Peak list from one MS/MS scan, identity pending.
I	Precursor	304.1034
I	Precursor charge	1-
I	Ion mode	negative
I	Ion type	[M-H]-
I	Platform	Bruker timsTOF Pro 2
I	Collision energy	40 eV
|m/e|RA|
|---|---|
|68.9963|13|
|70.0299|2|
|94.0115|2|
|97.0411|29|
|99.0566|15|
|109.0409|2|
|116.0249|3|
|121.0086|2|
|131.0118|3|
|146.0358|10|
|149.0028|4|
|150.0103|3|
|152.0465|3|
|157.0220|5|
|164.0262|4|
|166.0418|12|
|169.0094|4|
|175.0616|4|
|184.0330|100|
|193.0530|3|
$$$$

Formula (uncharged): C11H14F3N5O2
Report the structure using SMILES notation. Cn1cc(C(NC(=O)N2CCNC(=O)C2)C(F)(F)F)cn1
